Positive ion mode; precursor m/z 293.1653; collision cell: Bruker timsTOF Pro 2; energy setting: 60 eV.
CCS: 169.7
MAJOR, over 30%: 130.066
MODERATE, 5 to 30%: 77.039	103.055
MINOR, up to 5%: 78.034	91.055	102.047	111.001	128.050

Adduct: [M+H]+
Formula: C19H20N2O
Smiles: CCN(Cc1ccc2[nH]ccc2c1)C(=O)c1ccccc1C
Name: N-ethyl-N-[(1H-indol-5-yl)methyl]-2-methylbenzamide
